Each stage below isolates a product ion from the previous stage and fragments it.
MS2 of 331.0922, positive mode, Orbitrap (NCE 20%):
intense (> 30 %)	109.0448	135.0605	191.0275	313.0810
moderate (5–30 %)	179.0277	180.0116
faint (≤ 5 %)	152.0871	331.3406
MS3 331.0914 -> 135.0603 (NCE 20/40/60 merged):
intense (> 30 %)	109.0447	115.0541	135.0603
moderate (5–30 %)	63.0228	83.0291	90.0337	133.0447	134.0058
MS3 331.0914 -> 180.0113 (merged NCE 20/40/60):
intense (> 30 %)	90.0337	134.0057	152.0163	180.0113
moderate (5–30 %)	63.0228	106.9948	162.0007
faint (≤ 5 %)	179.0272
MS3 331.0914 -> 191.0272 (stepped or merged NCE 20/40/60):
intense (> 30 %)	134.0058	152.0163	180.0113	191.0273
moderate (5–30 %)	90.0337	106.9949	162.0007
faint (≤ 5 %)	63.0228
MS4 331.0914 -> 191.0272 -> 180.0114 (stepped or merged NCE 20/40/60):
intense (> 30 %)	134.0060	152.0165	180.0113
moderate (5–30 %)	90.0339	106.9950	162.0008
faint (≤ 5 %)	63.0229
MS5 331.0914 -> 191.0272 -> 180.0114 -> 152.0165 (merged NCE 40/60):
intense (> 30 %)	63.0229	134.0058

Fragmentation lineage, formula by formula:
C17H16FN2O2S+ -(C8H8N2O2S)-> C9H8F+
C17H16FN2O2S+ -(C8H9FO)-> C9H7N2OS+
What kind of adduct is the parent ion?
[M+H]+
State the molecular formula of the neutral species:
C17H15FN2O2S
What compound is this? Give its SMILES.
O=C(NCC(CO)c1ccc(F)cc1)c1nsc2ccccc12
